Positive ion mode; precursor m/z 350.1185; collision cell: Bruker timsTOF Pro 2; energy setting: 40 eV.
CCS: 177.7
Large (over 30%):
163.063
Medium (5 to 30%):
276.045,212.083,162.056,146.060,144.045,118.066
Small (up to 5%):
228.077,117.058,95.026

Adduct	[M+H]+
Precursor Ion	C16H20N3O4S+
Formula	C16H19N3O4S
Rdbe	9
Groups	carboxylic acid; aniline nitrogen; sulfonamide; benzene ring; imidazole
Smiles	CC(C)Cn1cnc(S(=O)(=O)N2CCc3ccc(C(=O)O)cc32)c1
